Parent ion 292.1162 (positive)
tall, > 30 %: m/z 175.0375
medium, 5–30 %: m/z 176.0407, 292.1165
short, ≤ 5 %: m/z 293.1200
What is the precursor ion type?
[M+H]+
Composition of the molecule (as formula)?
C13H16F3NO3
Elemental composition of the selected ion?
C13H17F3NO3+
Detected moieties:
alcohol; tertiary amine; benzene ring; trifluoromethyl
SMILES:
CN(Cc1ccc(OC(F)(F)F)cc1)C1COCC1O
Which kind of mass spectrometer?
Bruker timsTOF Pro 2
Collision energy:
20 eV
CCS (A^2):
164.8
